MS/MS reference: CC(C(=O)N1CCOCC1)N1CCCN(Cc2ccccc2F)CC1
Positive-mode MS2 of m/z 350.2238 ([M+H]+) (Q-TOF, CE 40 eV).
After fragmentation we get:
+++, over 30%: 235.1607 [C14H20FN2+],109.0450 [C7H6F+] | ++, 5 to 30%: 192.1183 [C12H15FN+],190.1030 [C12H13FN+],178.1029 [C11H13FN+],176.0872 [C11H11FN+],166.1028 [C10H13FN+],164.0871 [C10H11FN+],152.0873 [C9H11FN+],138.0717 [C8H9FN+],112.1125 [C7H14N+],110.0967 [C7H12N+],100.0761 [C5H10NO+],98.0968 [C6H12N+],96.0812 [C6H10N+],86.0969 [C5H12N+],84.0812 [C5H10N+],72.0813 [C4H10N+] | +, up to 5%: 207.1296 [C12H16FN2+],99.0934 [C5H11N2+]
